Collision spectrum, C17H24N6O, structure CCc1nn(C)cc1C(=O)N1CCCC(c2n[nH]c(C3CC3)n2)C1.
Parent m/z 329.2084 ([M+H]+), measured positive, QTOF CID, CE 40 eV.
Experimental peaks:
mass/charge RA
219.1245    3
137.0713    100
109.0762    5
Ion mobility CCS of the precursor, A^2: 179.0
